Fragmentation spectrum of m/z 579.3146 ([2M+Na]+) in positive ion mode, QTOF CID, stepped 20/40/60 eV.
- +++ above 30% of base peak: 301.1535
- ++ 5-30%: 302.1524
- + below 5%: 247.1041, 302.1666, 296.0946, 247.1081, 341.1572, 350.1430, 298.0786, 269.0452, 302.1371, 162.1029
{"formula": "C15H22N2O3", "smiles": "CCC1CN(C(=O)NCc2cccc(OC)c2)CCO1", "name": "2-ethyl-N-[(3-methoxyphenyl)methyl]morpholine-4-carboxamide"}
